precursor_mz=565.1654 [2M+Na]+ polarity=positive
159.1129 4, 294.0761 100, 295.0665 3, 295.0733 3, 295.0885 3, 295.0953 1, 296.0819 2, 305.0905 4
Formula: C12H17NO4S
Rdbe: 5
Instrument: Bruker timsTOF Pro 2
Collision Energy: 40 eV
Ccs: 237.9
